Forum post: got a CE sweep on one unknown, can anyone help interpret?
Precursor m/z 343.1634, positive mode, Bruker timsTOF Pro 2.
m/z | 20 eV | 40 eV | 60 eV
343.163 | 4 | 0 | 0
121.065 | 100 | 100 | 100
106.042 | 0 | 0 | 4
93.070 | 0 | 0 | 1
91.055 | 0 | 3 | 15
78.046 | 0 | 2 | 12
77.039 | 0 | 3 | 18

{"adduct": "[M+H]+", "fragments": "121.065 C8H9O+; 91.055 C7H7+; 78.046 C6H6+; 77.039 C6H5+", "formula": "C17H21F3N2O2", "smiles": "COc1ccc(CN(C(=O)C2CNCC2C(F)(F)F)C2CC2)cc1", "name": "(3S,4S)-N-cyclopropyl-N-[(4-methoxyphenyl)methyl]-4-(trifluoromethyl)pyrrolidine-3-carboxamide"}
